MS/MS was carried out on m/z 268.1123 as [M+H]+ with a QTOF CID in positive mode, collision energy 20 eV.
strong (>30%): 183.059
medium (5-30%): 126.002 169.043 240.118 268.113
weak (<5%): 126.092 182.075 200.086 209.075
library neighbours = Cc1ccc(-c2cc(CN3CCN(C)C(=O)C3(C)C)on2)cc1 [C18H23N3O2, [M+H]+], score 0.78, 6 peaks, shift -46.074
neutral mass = 267.1041
candidate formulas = C10H11F2N7 (+2.3 ppm), C10H22NO3PS (-2.9 ppm), C12H17N3O2S (+3.3 ppm), C8H17N3O7 (-6.1 ppm); 20 CHNOPSFCl formulas within 10 ppm
formula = C12H17N3O2S
smiles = CCC1C(=O)N(C)CCN1C(=O)c1cc(C)sn1
